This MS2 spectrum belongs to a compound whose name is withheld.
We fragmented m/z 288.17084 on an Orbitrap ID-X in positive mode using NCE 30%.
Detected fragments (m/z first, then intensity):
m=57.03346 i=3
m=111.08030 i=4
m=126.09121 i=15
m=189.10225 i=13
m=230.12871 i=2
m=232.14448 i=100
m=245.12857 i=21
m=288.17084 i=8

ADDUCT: [M+H]+
FORMULA: C16H21N3O2
SMILES: CCC(=O)N1CCN(CCOc2ccccc2C#N)CC1
